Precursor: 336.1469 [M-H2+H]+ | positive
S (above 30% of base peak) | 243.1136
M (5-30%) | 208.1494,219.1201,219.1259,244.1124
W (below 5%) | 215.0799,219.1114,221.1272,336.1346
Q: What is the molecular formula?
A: C18H19N5O2
Q: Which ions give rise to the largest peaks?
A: 243.1136 C14H15N2O2+, 219.1259 C11H15N4O+, 215.0799 C12H11N2O2+
Q: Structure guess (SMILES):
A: O=C(Nc1ncccn1)C1CCN(Cc2nc3ccccc3o2)CC1
Q: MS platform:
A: Bruker timsTOF Pro 2
Q: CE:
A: 20 eV
